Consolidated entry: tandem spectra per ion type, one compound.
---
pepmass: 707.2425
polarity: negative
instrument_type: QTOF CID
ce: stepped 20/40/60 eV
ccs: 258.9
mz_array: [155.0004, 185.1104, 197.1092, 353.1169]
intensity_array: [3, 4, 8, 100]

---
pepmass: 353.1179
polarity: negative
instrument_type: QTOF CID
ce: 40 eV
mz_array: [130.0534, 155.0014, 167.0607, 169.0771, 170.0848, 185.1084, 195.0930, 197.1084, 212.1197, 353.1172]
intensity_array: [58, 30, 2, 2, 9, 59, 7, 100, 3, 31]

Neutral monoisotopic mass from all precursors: 354.1249 from 707.2425 as [2M-H]-; 354.1252 from 353.1179 as [M-H]-.
Question: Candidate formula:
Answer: C19H19ClN4O
Question: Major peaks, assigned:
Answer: from the [2M-H]- precursor, 353.1169 C19H18ClN4O-; 197.1092 C13H13N2-; 155.0004 C6H4ClN2O-
Question: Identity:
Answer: 2-{[1-(5-chloropyridine-2-carbonyl)piperidin-4-yl]methyl}-1H-1,3-benzodiazole
Question: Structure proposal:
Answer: O=C(c1ccc(Cl)cn1)N1CCC(Cc2nc3ccccc3[nH]2)CC1
